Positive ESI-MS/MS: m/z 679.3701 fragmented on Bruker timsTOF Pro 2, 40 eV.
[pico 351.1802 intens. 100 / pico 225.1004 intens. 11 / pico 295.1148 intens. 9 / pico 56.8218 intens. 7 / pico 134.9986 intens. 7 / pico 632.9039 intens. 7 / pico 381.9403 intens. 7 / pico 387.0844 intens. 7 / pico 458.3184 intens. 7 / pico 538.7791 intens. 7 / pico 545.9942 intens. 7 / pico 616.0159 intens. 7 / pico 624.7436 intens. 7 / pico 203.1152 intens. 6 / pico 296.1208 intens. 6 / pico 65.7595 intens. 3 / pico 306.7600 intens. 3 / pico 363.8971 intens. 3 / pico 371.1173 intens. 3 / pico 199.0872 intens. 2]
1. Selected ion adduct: [2M+Na]+
2. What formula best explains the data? C18H24N4O2
3. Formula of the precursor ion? C36H48N8NaO4+
4. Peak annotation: 351.1802 C18H24N4NaO2+; 225.1004 C12H14N2NaO+
5. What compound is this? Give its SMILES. c1cc(NC(C)c2nc(C(C)(C)C)no2)cc(N2CCCC2=O)c1
